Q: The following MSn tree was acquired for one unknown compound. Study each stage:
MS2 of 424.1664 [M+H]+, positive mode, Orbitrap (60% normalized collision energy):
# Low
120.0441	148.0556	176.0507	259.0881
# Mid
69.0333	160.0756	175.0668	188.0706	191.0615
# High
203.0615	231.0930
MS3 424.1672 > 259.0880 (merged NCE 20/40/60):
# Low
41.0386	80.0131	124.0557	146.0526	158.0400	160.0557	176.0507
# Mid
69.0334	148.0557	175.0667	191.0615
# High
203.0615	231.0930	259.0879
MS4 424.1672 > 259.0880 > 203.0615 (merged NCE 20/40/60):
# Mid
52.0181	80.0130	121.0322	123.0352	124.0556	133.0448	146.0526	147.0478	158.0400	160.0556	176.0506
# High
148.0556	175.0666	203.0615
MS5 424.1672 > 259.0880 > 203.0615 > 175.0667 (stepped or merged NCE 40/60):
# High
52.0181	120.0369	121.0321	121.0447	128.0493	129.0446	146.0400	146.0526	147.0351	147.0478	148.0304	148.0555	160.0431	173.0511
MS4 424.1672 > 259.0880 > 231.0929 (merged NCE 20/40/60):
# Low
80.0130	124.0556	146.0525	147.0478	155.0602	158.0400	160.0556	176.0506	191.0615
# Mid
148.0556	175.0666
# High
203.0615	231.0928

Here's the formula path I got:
C23H23FN3O4+ -(C9H11NO2)-> C14H12FN2O2+ -(C3H4O)-> C11H8FN2O+ -(CO)-> C10H8FN2+
C23H23FN3O4+ -(C9H11NO2)-> C14H12FN2O2+ -(CO)-> C13H12FN2O+
Top-ranked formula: C23H22FN3O4. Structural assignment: CCOC(=O)c1ccccc1NC(=O)CCCn1nc(-c2ccc(F)cc2)ccc1=O.
